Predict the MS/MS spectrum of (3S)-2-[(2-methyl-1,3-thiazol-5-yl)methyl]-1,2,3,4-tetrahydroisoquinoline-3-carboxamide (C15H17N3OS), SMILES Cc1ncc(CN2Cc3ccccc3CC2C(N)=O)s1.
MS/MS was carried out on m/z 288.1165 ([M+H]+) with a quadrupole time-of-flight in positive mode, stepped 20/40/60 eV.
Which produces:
(112.022, 100%) "C5H6NS+"
(132.082, 15%) "C9H10N+"
(70.995, 14%)
(177.103, 9%) "C10H13N2O+"
(130.066, 7%) "C9H8N+"
(243.096, 6%) "C14H15N2S+"
(175.087, 5%) "C10H11N2O+"
(288.117, 5%) "C15H18N3OS+"
